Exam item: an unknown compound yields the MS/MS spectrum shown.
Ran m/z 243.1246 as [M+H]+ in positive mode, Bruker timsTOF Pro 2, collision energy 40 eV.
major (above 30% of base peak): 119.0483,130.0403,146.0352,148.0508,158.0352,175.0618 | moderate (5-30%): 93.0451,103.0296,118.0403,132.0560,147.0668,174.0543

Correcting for [M+H]+, the parent compound comes out at 243.1246 - 1.0073 = 242.1173 Da.
We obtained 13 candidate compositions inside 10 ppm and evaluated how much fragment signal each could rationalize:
C5H16ClFN8 +1.1 ppm, 28%
C13H14N4O +2.3 ppm, 100%
C10H15FN4O2 -2.4 ppm, 18%
Result: C13H14N4O explains the most MS/MS signal at +2.3 ppm, RDBE 9.
Main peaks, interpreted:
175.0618 C8H7N4O+, loss of C5H8
158.0352 C8H4N3O+, loss of C5H11N
148.0508 C7H6N3O+, loss of C6H9N
146.0352 C7H4N3O+, loss of C6H11N
130.0403 C7H4N3+, loss of C6H11NO
Result: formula C13H14N4O, SMILES O=C(c1cnn2ccncc12)N1CCC12CCC2
